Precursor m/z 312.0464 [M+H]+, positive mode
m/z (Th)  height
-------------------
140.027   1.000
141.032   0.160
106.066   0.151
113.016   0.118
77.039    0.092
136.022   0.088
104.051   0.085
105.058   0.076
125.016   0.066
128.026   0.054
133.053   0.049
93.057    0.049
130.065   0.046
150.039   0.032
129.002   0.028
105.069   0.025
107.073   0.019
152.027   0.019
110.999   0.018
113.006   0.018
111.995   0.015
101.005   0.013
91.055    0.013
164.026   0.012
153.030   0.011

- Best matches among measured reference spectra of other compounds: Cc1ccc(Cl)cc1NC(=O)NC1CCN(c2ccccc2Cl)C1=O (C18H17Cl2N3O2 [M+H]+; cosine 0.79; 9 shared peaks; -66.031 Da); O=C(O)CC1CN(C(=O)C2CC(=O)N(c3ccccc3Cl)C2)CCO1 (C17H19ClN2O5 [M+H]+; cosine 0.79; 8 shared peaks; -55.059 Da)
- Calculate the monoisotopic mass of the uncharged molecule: 311.0383
- What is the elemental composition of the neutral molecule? C14H14ClNO3S
- Assign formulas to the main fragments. 140.027 C7H7ClN+; 113.016 C6H6Cl+; 106.066 C7H8N+
- Diagnostic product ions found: 125.016 = chlorobenzyl; 77.039 = phenyl
- Structure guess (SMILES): Cc1cc(Cl)ccc1NC(=O)CS(=O)c1ccoc1C
- Record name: N-(4-chloro-2-methylphenyl)-2-[(2-methylfuran-3-yl)sulfinyl]acetamide
- Which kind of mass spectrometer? Bruker timsTOF Pro 2
- Which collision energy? 60 eV
